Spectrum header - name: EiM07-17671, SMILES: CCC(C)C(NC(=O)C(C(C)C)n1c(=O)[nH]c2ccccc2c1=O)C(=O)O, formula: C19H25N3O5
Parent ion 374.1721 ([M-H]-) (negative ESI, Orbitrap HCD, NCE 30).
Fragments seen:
30-100%: 130.086, 199.086
5-30%: 242.092, 243.076
0-5%: 255.099, 312.170
